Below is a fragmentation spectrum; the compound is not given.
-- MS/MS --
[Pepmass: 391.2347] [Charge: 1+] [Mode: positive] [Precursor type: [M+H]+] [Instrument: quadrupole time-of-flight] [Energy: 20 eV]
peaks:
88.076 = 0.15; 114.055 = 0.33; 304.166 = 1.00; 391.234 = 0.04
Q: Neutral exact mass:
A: 390.2267
Q: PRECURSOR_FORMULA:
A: C20H31N4O4+
Q: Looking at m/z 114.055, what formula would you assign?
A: C5H8NO2+
Q: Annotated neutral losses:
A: C4H9NO (morpholine) to 304.166
Q: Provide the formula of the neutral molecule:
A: C20H30N4O4
Q: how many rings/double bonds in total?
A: 8
Q: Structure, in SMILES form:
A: C(C)(c1ccccc1)C(CNC(=O)N1CCOCC1)NC(=O)N1CCOCC1
